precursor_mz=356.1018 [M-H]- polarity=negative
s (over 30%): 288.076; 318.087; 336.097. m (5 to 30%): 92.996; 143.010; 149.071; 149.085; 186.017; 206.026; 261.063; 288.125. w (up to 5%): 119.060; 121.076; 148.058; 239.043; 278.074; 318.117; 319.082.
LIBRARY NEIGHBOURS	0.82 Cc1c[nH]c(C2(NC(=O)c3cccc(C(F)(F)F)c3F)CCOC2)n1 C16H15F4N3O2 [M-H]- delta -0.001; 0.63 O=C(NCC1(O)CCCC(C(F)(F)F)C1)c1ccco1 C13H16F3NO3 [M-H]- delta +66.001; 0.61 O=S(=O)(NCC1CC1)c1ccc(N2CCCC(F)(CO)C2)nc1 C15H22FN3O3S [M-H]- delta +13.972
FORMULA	C16H15F4N3O2
FRAGMENTS	336.097 C16H13F3N3O2-; 288.076 C15H9F3N3-; 143.010 C7H2F3-
RDBE	9
SMILES	Cc1c[nH]c(C2(NC(=O)c3cc(C(F)(F)F)ccc3F)CCOC2)n1
NAME	2-fluoro-N-[3-(4-methyl-1H-imidazol-2-yl)oxolan-3-yl]-5-(trifluoromethyl)benzamide
INSTRUMENT	Bruker timsTOF Pro 2
COLLISION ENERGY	20/40/60 eV combined
CCS	183.5
